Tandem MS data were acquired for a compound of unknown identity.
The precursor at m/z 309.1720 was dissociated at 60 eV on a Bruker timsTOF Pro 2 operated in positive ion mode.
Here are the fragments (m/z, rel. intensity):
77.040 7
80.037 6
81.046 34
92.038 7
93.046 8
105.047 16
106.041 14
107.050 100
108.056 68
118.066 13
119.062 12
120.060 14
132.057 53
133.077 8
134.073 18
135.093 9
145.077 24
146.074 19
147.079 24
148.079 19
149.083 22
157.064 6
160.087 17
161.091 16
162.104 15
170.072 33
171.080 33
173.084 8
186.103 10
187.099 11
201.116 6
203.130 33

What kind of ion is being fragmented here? [M+H]+. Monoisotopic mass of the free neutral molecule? 308.1637. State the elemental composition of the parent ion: C18H21N4O+. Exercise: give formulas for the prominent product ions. 170.072 C10H8N3+, 132.057 C7H6N3+, 107.050 C7H7O+. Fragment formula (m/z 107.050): C7H7O+. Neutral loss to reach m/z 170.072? C8H13NO. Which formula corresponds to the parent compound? C18H20N4O. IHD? 11. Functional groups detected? benzene ring; pyrimidine. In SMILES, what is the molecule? c1cccc2c1OC(C)(C)CN(c1nc(C)nc3[nH]ccc13)C2.
